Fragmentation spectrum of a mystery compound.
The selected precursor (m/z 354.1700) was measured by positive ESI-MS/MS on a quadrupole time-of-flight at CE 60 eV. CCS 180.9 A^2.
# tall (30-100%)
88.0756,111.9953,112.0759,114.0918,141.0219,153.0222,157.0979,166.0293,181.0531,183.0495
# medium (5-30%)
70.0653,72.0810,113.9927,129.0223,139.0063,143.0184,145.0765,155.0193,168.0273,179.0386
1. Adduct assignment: [M+H]+
2. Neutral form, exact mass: 353.1619
3. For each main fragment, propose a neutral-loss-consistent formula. 181.0531 C9H10ClN2+, 141.0219 C6H6ClN2+, 114.0918 C6H12NO+, 112.0759 C6H10NO+, 111.9953 C5H3ClN+
4. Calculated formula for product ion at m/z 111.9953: C5H3ClN+
5. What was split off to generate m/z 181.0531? C7H15N3O2
6. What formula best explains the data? C16H24ClN5O2
7. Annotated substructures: tertiary amine, aniline nitrogen, urea, pyridine, morpholine, pyrrolidine, aryl chloride
8. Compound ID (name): 3-[1-(3-chloropyridin-2-yl)pyrrolidin-3-yl]-1-[(4-methylmorpholin-2-yl)methyl]urea
9. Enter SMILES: CN1CCOC(CNC(=O)NC2CCN(c3ncccc3Cl)C2)C1
